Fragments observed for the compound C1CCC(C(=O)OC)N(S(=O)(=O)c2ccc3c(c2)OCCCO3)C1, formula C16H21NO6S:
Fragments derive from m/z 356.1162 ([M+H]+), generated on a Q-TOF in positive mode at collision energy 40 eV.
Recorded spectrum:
abundant (above 30% of base peak) | 149.0605 [C9H9O2+] 213.0224 [C9H9O4S+]
less abundant (5-30%) | 107.0131 [C6H3O2+] 165.0555 177.0668 296.0953 [C14H18NO4S+]
low abundance (below 5%) | 77.0387 [C6H5+] 91.0546 [C7H7+]
